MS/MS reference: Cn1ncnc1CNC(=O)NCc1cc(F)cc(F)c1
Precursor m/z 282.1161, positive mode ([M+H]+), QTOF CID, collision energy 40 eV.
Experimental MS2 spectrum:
Less abundant: 113.083 127.036 139.062 | Abundant: 84.056 96.056
Collision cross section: 163.9
